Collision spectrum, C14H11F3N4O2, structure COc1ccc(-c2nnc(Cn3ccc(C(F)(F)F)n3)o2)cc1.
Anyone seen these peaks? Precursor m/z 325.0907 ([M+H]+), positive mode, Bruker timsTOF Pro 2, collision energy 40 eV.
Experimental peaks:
dominant	135.0445
intermediate	77.0390 [C6H5+], 107.0495 [C7H7O+]
minor	92.0260, 149.0322 [C5H4F3N2+]
